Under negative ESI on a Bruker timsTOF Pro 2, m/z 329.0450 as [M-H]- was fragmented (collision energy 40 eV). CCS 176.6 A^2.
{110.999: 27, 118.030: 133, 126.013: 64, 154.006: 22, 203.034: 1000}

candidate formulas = C15H11ClN4O3 (+0.9 ppm), C14H19O3PS2 (+2.9 ppm), C7H16Cl2N8OS (-6.7 ppm); 106 CHNOPSFCl formulas within 10 ppm
formula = C15H11ClN4O3
groups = aniline nitrogen; nitro; benzene ring; aryl chloride
smiles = c1(CNc2ccc(Cl)cc2)nc(-c2cccc([N+](=O)[O-])c2)no1
